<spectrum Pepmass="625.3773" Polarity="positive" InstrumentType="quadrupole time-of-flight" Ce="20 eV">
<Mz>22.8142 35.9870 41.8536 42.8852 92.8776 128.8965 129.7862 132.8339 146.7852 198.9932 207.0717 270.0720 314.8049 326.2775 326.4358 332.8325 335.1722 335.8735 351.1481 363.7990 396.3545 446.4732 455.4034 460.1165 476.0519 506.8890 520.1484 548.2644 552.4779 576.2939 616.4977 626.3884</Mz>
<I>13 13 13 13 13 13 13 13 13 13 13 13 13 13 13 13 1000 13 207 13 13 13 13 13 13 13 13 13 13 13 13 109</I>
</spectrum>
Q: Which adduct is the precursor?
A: [2M+H]+
Q: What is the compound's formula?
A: C19H24N2O2
Q: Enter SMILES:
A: O=C(NCCc1cccc2ccccc12)NCC1CCCC1O
